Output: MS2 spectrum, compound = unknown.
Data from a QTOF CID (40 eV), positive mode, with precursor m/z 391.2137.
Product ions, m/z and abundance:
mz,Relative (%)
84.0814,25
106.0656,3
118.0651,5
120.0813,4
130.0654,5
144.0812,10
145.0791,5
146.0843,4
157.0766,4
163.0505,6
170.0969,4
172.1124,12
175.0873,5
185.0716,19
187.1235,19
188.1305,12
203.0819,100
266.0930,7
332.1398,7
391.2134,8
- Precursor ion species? [M+H]+
- What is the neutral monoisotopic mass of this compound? 390.2056
- Assign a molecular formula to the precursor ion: C23H27N4O2+
- MS2 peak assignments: 203.0819 C11H11N2O2+; 187.1235 C12H15N2+; 185.0716 C11H9N2O+; 172.1124 C12H14N+; 84.0814 C5H10N+
- Composition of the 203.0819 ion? C11H11N2O2+
- Loss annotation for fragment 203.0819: C12H16N2
- Anyone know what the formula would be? C23H26N4O2
- How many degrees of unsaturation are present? 13
- What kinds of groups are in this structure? amide, tertiary amine, benzene ring, pyridine, pyrrolidine
- Structure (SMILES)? Cc1cc(C(=O)N2CC3CCCN3Cc3ccccc32)c2c(C(C)C)noc2n1
